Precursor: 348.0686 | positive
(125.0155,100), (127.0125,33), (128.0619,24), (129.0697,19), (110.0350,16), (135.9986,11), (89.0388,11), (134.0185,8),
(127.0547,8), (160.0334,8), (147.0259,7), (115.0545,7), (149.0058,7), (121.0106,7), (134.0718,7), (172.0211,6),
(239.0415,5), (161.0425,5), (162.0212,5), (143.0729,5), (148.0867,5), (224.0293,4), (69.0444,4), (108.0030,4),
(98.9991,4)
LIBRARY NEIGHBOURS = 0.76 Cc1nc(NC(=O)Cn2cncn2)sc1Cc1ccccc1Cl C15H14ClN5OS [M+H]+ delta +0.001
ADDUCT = [M+H]+
NEUTRAL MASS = 347.0608
FORMULA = C15H14ClN5OS
FRAGMENTS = 239.0415 C11H12ClN2S+; 224.0293 C11H11ClNS+; 172.0211 C10H6NS+; 125.0155 C7H6Cl+; 110.0350 C4H4N3O+; 89.0388 C7H5+
RDBE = 11
SMILES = Cc1n[nH]nc1C(=O)Nc1nc(C)c(Cc2ccccc2Cl)s1
INSTRUMENT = Bruker timsTOF Pro 2
COLLISION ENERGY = 60 eV
CCS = 181.2
